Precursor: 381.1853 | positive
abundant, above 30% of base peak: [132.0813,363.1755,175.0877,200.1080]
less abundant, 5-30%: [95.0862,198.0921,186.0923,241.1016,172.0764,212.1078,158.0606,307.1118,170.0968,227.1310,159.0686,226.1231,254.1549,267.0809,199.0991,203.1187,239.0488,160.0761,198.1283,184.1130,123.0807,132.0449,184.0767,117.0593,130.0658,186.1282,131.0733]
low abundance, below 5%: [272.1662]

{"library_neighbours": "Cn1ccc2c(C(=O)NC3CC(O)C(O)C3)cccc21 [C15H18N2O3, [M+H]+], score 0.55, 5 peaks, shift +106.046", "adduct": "[M+H]+", "formula": "C19H28N2O4S", "precursor_ion": "C19H29N2O4S+", "smiles": "CC(C)C1OCCC1C(=O)N1CCCc2ccc(S(=O)(=O)N(C)C)cc21", "instrument": "Bruker timsTOF Pro 2", "collision_energy": "40 eV", "ccs": "186.8"}
